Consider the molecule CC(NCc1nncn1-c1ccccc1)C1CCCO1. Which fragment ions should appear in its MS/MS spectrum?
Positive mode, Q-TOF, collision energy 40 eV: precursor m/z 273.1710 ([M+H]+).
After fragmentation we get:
- 146.0722 (100) = C8H8N3+
- 128.1078 (20) = C7H14NO+
- 110.0970 (2) = C7H12N+
- 104.0501 (3)
- 99.0811 (16) = C6H11O+
- 97.0653 (4) = C6H9O+
- 91.0549 (3)
- 84.0811 (21) = C5H10N+
- 77.0390 (3) = C6H5+
Ion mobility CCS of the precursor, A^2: 162.4
